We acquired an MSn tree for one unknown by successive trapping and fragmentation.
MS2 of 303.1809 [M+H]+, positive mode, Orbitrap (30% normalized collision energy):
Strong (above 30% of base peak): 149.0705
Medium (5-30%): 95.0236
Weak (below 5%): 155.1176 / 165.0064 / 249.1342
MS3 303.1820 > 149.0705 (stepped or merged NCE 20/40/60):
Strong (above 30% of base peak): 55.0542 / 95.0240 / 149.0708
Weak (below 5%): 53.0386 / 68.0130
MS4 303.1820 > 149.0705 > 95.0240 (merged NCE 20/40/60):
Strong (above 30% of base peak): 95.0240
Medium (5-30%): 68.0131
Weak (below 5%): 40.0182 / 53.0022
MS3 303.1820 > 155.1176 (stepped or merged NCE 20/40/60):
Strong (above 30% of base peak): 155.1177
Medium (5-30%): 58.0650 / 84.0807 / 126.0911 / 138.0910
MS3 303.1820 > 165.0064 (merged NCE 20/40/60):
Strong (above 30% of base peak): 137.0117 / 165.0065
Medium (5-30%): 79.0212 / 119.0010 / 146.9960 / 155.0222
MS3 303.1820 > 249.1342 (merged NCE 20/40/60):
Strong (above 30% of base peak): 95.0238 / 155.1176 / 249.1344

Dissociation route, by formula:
C16H23N4O2+ -(C8H14N2O)-> C8H9N2O+ -(C4H6)-> C4H3N2O+
C16H23N4O2+ -(C8H8N2O)-> C8H15N2O+
C16H23N4O2+ -(C4H6)-> C12H17N4O2+
{"formula": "C16H22N4O2", "smiles": "CN1CC2C(CCCN2C(=O)c2cnn(C3CCC3)c2)C1=O"}
